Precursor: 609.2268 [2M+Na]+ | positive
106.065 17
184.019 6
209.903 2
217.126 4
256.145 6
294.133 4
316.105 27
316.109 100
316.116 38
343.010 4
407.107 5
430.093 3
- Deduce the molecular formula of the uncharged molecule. C14H19N3O2S
- Proposed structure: c1cc(C)c(S(=O)(=O)NC(C)Cn2cccn2)cc1C
- Instrument: Bruker timsTOF Pro 2
- Collision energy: 40 eV
- CCS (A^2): 238.7
